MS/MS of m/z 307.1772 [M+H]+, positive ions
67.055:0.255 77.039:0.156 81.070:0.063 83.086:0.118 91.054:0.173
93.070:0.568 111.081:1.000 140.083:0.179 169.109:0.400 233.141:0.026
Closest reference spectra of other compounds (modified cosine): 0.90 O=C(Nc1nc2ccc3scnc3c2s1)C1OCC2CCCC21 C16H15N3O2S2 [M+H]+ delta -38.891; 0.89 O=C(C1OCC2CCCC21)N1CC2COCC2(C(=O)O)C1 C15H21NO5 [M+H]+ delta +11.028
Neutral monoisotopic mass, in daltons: 306.1692
What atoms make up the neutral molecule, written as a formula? C15H22N4O3
What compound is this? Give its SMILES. CC1(C(=O)N2CCCC(c3nc(=O)[nH][nH]3)C2)CC2CCC1O2
Which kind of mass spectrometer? Bruker timsTOF Pro 2
Collision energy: 40 eV
CCS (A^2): 170.1
